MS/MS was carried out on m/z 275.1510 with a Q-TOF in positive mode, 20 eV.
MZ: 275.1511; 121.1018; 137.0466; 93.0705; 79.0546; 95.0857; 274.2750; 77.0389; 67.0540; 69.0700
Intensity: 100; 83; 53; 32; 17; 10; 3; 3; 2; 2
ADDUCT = [M+H]+
CANDIDATE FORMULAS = C9H21F3N4S (-0.7 ppm), C6H20ClFN8O (+1.7 ppm), C14H18N4O2 (+2.7 ppm), C11H22N4O2S (-9.6 ppm); 13 CHNOPSFCl formulas within 10 ppm
FORMULA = C14H18N4O2
SMILES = O=c1cnc(-c2noc(CCCC3CCCC3)n2)c[nH]1
NAME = 5-[5-(3-cyclopentylpropyl)-1,2,4-oxadiazol-3-yl]-1,2-dihydropyrazin-2-one
